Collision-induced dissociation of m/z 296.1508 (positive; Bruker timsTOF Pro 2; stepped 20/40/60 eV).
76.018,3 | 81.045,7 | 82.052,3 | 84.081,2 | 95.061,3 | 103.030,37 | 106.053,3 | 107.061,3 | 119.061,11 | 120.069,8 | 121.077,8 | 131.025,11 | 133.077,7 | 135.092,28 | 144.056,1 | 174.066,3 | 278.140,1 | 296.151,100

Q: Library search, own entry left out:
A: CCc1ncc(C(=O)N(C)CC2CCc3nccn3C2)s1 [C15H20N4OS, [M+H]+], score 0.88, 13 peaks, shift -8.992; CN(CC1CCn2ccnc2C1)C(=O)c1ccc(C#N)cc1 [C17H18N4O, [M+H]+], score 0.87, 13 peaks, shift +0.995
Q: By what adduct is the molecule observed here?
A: [M+H]+
Q: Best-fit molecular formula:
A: C16H17N5O
Q: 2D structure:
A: c1nc(C(=O)N(C)CC2CCc3nccn3C2)ccc1C#N
